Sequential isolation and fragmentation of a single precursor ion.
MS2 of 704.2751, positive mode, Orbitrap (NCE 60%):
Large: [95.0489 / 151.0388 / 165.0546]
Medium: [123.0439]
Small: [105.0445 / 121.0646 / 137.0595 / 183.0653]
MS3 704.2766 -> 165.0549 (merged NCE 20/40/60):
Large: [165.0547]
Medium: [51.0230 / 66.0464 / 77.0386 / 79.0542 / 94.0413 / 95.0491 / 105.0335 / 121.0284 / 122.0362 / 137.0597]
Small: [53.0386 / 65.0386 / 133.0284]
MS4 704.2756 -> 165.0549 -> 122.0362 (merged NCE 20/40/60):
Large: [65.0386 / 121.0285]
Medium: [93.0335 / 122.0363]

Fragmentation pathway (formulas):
C31H46NO17+ -(C22H37NO14)-> C9H9O3+ -(C2H3O)-> C7H6O2+
ADDUCT: [M+NH4]+
FORMULA: C31H42O17
CLASS: Lipids and lipid-like molecules / Saccharolipids
SMILES: CC=C1C(OC2OC(CO)C(O)C(O)C2O)OC=C(C(=O)OC)C1CC(=O)OCC1OC(OCCc2ccc(O)cc2)C(O)C(O)C1O
NAME: Nuezhenide
REPORTED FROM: Ligustrum lucidum, Ligustrum japonicum, Syringa vulgaris, among others
